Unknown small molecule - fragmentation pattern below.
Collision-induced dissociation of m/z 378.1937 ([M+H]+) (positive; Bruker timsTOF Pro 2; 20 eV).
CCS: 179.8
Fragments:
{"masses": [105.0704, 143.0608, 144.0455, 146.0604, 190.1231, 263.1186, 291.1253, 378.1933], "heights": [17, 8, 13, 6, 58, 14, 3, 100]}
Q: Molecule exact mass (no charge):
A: 377.1852
Q: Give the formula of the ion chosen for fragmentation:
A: C21H24N5O2+
Q: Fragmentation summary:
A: 291.1253 C17H15N4O+, 263.1186 C17H15N2O+, 190.1231 C12H16NO+, 146.0604 C9H8NO+, 144.0455 C9H6NO+, 143.0608 C9H7N2+, 105.0704 C8H9+
Q: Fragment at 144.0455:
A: C9H6NO+
Q: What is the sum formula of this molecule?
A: C21H23N5O2
Q: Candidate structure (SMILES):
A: O=C(NCc1ccccc1CN1CCOCC1)c1ccccc1-n1ccnn1
